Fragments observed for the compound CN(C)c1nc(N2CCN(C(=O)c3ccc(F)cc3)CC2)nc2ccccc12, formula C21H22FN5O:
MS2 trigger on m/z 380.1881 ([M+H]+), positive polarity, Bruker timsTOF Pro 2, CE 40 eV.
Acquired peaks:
95.030:9[C6H4F+] 123.025:100[C7H4FO+] 166.067:10[C9H9FNO+] 172.088:2 189.114:5 192.083:4[C11H11FNO+] 215.130:23 256.156:12[C14H18N5+] 337.146:3[C19H18FN4O+] 362.178:6[C21H21FN5+] 380.189:38[C21H23FN5O+]
